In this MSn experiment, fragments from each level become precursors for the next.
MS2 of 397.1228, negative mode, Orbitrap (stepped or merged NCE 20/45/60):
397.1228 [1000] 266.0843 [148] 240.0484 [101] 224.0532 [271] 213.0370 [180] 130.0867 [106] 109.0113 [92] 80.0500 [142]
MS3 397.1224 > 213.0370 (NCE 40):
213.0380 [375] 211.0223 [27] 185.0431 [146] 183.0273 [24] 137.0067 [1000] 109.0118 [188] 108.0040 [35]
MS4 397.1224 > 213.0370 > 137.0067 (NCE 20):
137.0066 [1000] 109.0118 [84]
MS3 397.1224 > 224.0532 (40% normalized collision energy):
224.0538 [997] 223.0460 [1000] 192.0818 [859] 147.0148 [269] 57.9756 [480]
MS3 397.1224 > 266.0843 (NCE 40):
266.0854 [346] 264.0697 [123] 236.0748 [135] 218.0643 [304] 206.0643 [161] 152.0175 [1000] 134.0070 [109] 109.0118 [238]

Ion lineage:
C21H21N2O4S- -(C7H11NO4)-> C14H10NS-
Q: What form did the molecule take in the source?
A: [M-H]-
Q: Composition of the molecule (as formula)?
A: C21H22N2O4S
Q: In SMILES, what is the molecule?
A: O=C(C(c1ccccc1)n1sc2ccccc2c1=O)N1CC(CO)C(CO)C1
